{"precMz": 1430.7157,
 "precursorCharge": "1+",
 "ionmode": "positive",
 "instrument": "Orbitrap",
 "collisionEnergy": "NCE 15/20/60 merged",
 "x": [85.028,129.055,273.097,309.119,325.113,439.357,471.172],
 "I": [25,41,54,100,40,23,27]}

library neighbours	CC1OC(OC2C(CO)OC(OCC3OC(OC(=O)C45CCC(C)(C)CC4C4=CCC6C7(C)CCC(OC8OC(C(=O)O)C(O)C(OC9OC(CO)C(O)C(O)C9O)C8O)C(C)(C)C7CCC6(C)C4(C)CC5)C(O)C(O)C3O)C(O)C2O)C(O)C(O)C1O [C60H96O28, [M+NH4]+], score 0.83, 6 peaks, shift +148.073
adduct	[M+NH4]+
formula	C66H108O32
precursor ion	C66H112NO32+
fragments	471.172 C18H31O14+; 325.113 C12H21O10+; 309.119 C12H21O9+; 273.097 C12H17O7+; 129.055 C6H9O3+
groups	ester, alcohol, glycoside
smiles	CC1OC(OC2C(CO)OC(OCC3OC(OC(=O)C45CCC(C)(C)CC4C4=CCC6C7(C)CCC(OC8OC(CO)C(O)C(OC9OC(CO)C(O)C(O)C9O)C8O)C(C)(C)C7CCC6(C)C4(C)CC5)C(O)C(O)C3O)C(O)C2O)C(O)C(O)C1OC1OC(CO)C(O)C(O)C1O
